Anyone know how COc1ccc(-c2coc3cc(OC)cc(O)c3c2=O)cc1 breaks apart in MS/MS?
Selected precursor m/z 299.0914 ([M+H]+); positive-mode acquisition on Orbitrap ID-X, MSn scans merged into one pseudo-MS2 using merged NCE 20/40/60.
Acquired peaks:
- 95.0127; I=6
- 138.0311; I=5
- 139.0542; I=6
- 184.0367; I=4
- 184.0519; I=14
- 227.0704; I=22
- 243.1019; I=3
- 255.0652; I=10
- 256.0730; I=17
- 283.0605; I=4
- 284.0684; I=3
- 299.0915; I=100
